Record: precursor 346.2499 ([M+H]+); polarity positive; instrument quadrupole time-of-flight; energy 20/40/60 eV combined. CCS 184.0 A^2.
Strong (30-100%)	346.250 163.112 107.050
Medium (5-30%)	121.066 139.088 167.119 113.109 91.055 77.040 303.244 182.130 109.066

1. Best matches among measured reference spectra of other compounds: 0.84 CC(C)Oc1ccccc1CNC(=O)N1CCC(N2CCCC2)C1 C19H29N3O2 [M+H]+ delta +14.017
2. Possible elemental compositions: C20H31N3O2 (+2.9 ppm), C10H29F2N9O2 (+4.0 ppm), C15H31F4N3O (+6.7 ppm), C13H28FN9O (+7.4 ppm); 14 CHNOPSFCl formulas within 10 ppm
3. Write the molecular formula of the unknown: C20H31N3O2
4. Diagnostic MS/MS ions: 91.055 = benzyl/tropylium, 77.040 = phenyl
5. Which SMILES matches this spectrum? CC(C)COc1ccccc1CNC(=O)N1CCC(N2CCCC2)C1
